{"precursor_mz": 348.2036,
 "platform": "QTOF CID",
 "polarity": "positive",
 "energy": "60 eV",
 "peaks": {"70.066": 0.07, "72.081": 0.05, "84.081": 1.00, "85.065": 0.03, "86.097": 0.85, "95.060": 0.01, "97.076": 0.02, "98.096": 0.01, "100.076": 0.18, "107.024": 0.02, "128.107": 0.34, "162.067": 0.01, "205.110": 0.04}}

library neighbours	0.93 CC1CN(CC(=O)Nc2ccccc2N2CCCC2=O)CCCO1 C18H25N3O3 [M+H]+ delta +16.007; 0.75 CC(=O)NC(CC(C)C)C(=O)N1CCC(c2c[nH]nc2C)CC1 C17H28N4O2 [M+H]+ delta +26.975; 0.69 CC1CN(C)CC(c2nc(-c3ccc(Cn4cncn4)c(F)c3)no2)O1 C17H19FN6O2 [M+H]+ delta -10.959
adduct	[M+H]+
candidate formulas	C17H25N5O3 (+1.7 ppm), C16H30ClN3O3 (-3.6 ppm), C22H25N3O (-9.9 ppm); 24 CHNOPSFCl formulas within 10 ppm
formula	C17H25N5O3
smiles	Cc1nc(C#N)c(N2CCN(C(=O)CN3CCCOC(C)C3)CC2)o1
